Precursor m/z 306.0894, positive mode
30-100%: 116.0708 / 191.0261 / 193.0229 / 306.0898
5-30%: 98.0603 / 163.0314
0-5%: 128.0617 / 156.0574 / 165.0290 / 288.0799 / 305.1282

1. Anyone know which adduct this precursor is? [M+H]+
2. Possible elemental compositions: C16H16ClNO3 (+0.8 ppm), C10H16F4NO3P (+5.7 ppm), C9H13ClFN7O2 (+5.9 ppm); 55 CHNOPSFCl formulas within 10 ppm
3. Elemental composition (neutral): C16H16ClNO3
4. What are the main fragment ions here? 191.0261 C11H8ClO+, 116.0708 C5H10NO2+, 98.0603 C5H8NO+
5. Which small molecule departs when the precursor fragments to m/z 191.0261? C5H9NO2
6. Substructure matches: carboxylic acid, amide, benzene ring, pyrrolidine, aryl chloride
7. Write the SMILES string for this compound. O=C(O)C1CCN(C(=O)C2C3Cc4cc(Cl)ccc4C32)C1
8. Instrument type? Bruker timsTOF Pro 2
9. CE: 20 eV
10. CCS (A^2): 174.6
